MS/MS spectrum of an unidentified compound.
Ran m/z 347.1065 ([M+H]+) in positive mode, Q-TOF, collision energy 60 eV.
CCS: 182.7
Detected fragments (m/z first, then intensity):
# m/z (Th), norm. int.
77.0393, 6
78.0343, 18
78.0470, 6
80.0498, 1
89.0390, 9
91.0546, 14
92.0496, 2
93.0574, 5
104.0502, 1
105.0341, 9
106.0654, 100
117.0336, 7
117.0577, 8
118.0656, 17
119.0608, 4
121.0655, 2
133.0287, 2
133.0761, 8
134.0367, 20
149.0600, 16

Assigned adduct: [M+H]+. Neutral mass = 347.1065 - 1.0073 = 346.0992 Da.
The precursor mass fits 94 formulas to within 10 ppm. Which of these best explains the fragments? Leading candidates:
C10H18N8O2S2 -0.5 ppm, 100%
C15H12F2N6O2 +0.7 ppm, 100%
C17H18N2O4S +1.4 ppm, 100%
C20H15ClN4 +2.0 ppm, 100%
C18H14N6S -2.4 ppm, 100%
Fragment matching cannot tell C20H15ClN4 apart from C17H18N2O4S; the correct formula is C17H18N2O4S (+1.4 ppm, RDBE 10).
Consistent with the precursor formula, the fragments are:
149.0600 C9H9O2+, loss of C8H10N2O2S
134.0367 C8H6O2+, loss of C9H13N2O2S
118.0656 C8H8N+, loss of C9H11NO4S
106.0654 C7H8N+, loss of C10H11NO4S
78.0343 C5H4N+, loss of C12H15NO4S
Observed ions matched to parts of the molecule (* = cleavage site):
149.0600 *c1ccc(C)c(C(=O)OC)c1
118.0656 *CC(C*)c1ccccn1
78.0343 *c1ccccn1
Conclusion: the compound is COC(=O)c1cc(S(=O)(=O)N2CC(c3ccccn3)C2)ccc1C, formula C17H18N2O4S.
